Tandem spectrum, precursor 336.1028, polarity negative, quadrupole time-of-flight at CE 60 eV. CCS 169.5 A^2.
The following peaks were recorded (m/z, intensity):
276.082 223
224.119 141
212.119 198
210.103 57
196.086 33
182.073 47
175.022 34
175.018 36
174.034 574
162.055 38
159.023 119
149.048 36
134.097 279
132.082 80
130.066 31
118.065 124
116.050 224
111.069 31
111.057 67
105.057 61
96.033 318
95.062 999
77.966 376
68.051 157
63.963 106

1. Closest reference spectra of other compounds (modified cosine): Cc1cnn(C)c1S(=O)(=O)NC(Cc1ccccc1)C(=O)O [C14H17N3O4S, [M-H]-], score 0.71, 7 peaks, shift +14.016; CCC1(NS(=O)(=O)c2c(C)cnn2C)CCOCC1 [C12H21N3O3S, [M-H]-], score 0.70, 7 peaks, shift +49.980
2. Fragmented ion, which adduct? [M-H]-
3. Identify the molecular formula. C15H19N3O4S
4. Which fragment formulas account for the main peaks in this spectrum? 174.034 C5H8N3O2S-, 134.097 C9H12N-, 116.050 C8H6N-, 95.062 C5H7N2-, 77.966 NO2S-
5. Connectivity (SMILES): Cc1cnn(C)c1S(=O)(=O)Nc1c(C(=O)O)cccc1C(C)C
